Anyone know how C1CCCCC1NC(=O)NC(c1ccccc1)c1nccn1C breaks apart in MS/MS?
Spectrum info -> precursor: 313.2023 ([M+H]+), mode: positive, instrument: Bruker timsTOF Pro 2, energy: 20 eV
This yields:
313.2024 [2] C18H25N4O+
214.0980 [42] C12H12N3O+
188.1189 [22] C11H14N3+
171.0927 [100] C11H11N2+
Ion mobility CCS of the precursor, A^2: 180.3
